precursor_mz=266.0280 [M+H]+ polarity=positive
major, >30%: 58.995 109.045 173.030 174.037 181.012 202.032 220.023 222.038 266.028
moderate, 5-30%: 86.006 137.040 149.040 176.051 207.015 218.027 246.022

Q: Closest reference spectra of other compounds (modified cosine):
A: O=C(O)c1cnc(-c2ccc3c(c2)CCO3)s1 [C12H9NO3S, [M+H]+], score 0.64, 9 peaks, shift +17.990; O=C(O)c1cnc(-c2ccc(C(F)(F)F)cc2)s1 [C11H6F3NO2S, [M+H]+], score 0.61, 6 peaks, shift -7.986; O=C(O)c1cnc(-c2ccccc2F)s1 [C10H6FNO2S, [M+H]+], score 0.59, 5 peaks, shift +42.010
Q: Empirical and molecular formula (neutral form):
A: C12H8FNO3S
Q: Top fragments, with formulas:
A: 222.038 C11H9FNOS+; 220.023 C11H7FNOS+; 202.032 C11H8NOS+; 174.037 C10H8NS+; 173.030 C10H7NS+
Q: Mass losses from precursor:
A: CO2 (carbon dioxide) to 222.038, CH2O2 (formic acid (or H2O + CO)) to 220.023
Q: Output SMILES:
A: c1(C(=O)O)cnc(C=Cc2ccc(O)c(F)c2)s1
Q: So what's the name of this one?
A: 2-[2-(3-fluoro-4-hydroxyphenyl)ethenyl]-1,3-thiazole-5-carboxylic acid
Q: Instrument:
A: Orbitrap ID-X
Q: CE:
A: NCE 45%
